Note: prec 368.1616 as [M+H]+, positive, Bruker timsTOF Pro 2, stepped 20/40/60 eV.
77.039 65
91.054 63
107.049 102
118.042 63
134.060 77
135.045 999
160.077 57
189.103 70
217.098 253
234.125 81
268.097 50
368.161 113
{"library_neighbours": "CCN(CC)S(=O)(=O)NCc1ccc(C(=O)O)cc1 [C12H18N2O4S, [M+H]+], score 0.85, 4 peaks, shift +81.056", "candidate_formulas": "C14H27Cl2N5O2 (+0.4 ppm), C19H26ClNO4 (-1.9 ppm), C20H21N3O4 (+3.0 ppm), C18H23F2N3OS (+3.6 ppm), C10H19F2N9O4 (+4.1 ppm); 74 CHNOPSFCl formulas within 10 ppm", "formula": "C20H21N3O4", "groups": "amide, lactam, phenol, benzene ring, piperazine", "smiles": "Cc1ccc(O)c(C(=O)NCc2ccc(C(=O)N3CCNC(=O)C3)cc2)c1", "name": "2-hydroxy-5-methyl-N-{[4-(3-oxopiperazine-1-carbonyl)phenyl]methyl}benzamide"}
